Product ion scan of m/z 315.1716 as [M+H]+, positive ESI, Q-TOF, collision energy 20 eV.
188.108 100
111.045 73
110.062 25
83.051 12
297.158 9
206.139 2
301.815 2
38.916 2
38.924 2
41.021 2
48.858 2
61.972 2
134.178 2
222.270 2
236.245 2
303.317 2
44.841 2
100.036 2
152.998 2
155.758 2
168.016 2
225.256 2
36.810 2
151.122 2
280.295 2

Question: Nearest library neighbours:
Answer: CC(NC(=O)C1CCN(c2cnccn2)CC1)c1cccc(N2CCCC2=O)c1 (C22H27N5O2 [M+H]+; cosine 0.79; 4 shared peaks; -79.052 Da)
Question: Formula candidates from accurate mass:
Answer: C15H29ClF2S (-1.1 ppm), C18H22N2O3 (+4.1 ppm), C18H22F4 (-4.6 ppm), C13H22F4N2O2 (+8.2 ppm), C18H25ClF2 (+9.7 ppm); 36 CHNOPSFCl formulas within 10 ppm
Question: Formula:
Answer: C18H22N2O3
Question: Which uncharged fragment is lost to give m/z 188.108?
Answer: C6H9NO2
Question: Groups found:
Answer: lactam, alcohol, secondary amine, benzene ring, furan
Question: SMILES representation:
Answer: OCc1ccc(CNC(C)c2cccc(N3CCCC3=O)c2)o1
